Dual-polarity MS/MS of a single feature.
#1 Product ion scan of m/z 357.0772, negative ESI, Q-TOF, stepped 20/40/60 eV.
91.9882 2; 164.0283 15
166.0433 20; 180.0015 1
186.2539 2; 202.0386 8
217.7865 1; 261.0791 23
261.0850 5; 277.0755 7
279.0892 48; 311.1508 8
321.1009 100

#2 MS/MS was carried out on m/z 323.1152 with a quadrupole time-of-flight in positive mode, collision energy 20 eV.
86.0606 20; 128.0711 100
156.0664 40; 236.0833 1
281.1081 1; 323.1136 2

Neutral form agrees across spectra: 322.1078 from 357.0772 as [M+Cl]-; 322.1079 from 323.1152 as [M+H]+.
1. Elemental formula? C16H19ClN2O3
2. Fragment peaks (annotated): from the [M+H]+ precursor, 156.0664 C7H10NO3+; 128.0711 C6H10NO2+; 86.0606 C4H8NO+
3. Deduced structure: CC(=O)N1CC(O)CC1C(=O)NC1(c2cccc(Cl)c2)CC1
